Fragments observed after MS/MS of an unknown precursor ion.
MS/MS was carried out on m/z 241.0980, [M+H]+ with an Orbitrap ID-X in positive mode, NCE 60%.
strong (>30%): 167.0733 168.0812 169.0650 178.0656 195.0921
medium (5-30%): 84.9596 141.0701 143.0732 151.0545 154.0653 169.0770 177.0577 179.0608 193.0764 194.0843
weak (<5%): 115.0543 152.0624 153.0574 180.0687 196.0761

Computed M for [M+H]+: 241.0980 - 1.0073 = 240.0907
The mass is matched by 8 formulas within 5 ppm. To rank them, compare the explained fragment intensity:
C14H12N2O2 +3.5 ppm, 94%
C11H13FN2O3 -1.2 ppm, 4%
C6H14ClFN6O +2.3 ppm, 2%
Formula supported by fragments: C14H12N2O2, +3.5 ppm, RDBE 10.
How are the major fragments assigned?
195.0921 C13H11N2+, loss of formic acid (or H2O + CO) (CH2O2)
194.0843 C13H10N2+, loss of CH3O2
193.0764 C13H9N2+, loss of CH4O2
178.0656 C13H8N+, loss of CH5NO2
177.0577 C13H7N+, loss of CH6NO2
Cleaved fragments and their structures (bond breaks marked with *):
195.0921 *c1cccc(C=Cc2ccc(N)cc2)n1
194.0843 *c1cccc(C=Cc2ccc(N)cc2)n1
193.0764 *c1cccc(C=Cc2ccc(N)cc2)n1
178.0656 *c1ccc(C=Cc2cccc(*)n2)cc1
Match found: C14H12N2O2 / Nc1ccc(C=Cc2cccc(C(=O)O)n2)cc1
